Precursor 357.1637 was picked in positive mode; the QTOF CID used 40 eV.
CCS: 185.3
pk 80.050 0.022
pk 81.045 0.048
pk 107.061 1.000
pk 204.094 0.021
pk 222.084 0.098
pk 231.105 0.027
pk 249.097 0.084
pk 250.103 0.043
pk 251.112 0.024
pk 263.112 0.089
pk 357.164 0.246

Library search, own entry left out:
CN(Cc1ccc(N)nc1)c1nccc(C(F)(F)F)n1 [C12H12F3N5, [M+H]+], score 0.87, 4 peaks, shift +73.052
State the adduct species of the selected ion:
[M+H]+
Molecular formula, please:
C18H18F2N6
What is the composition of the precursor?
C18H19F2N6+
Suggested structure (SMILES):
c1nn(C=C)cc1CN1CCn2c(Cc3cccc(F)c3F)nnc2C1
